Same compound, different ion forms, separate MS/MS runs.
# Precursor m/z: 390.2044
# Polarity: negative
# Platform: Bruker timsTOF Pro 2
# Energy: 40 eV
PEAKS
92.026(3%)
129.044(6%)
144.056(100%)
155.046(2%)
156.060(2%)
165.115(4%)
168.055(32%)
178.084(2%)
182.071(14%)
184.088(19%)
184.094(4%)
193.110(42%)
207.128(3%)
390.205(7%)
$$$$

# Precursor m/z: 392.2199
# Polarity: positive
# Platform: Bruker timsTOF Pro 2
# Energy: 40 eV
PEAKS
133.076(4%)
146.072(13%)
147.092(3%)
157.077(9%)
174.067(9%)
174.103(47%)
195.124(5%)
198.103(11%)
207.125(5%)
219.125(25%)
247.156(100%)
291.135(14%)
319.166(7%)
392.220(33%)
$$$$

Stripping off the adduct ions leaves 391.2117 from 390.2044 as [M-H]-, 391.2126 from 392.2199 as [M+H]+.
1. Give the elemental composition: C21H25N7O
2. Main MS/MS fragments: from the [M+H]+ precursor, 291.135 C16H15N6+, 247.156 C13H19N4O+, 219.125 C11H15N4O+, 174.103 C10H12N3+, 146.072 C8H8N3+
3. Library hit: N,N,4,5-tetramethyl-6-[(3R)-3-[(1,8-naphthyridin-4-yl)amino]pyrrolidin-1-yl]pyrimidine-2-carboxamide
4. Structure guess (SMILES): Cc1nc(C(=O)N(C)C)nc(N2CCC(Nc3ccnc4ncccc34)C2)c1C
